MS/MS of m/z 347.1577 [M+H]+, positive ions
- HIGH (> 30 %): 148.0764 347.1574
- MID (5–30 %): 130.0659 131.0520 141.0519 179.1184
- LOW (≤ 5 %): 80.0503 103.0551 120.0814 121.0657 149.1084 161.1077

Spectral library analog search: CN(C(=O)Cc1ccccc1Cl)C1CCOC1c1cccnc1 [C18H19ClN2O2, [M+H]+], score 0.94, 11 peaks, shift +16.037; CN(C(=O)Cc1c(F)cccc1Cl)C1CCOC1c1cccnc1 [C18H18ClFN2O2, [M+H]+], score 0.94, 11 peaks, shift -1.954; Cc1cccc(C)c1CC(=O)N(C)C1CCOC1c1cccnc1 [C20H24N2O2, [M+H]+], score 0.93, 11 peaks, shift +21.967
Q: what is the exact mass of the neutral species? 346.1493
Proposed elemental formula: C19H20F2N2O2
Precursor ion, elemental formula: C19H21F2N2O2+
Which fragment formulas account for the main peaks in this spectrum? 179.1184 C10H15N2O+, 161.1077 C10H13N2+, 141.0519 C8H7F2+
Q: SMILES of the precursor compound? CN(C(=O)CCc1cccc(F)c1F)C1CCOC1c1cccnc1
Identity: 3-(2,3-difluorophenyl)-N-methyl-N-[(2R,3S)-2-(pyridin-3-yl)oxolan-3-yl]propanamide
Instrument: Bruker timsTOF Pro 2
Collision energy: stepped 20/40/60 eV
CCS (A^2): 171.6
